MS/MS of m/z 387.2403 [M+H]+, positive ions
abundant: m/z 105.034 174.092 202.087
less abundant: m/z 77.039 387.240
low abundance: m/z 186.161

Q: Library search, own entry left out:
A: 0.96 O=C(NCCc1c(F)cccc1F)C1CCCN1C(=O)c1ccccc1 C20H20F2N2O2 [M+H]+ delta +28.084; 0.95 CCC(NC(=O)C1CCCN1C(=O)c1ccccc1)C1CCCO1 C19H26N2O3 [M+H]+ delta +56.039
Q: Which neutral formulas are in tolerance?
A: C21H30N4O3 (+3.2 ppm), C17H35FO8 (+3.7 ppm), C14H27FN10O2 (+7.2 ppm), C19H29F3N4O (+9.5 ppm); 48 CHNOPSFCl formulas within 10 ppm
Q: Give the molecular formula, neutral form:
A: C21H30N4O3
Q: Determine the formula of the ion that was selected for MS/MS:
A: C21H31N4O3+
Q: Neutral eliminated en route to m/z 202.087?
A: C9H19N3O
Q: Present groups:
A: amide, tertiary amine, benzene ring, piperazine, pyrrolidine
Q: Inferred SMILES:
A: CC(C)NC(=O)CN1CCN(C(=O)C2CCCN2C(=O)c2ccccc2)CC1
Q: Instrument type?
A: Bruker timsTOF Pro 2
Q: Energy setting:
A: stepped 20/40/60 eV
Q: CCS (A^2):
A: 194.4
